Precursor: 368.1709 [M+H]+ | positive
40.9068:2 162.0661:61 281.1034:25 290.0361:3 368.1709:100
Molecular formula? C19H21N5O3. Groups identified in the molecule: amide; benzene ring; morpholine; pyrimidine. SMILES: Nc1nc(C2CC2)ncc1C(=O)Nc1cccc(C(=O)N2CCOCC2)c1. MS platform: Orbitrap ID-X. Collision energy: NCE 20.
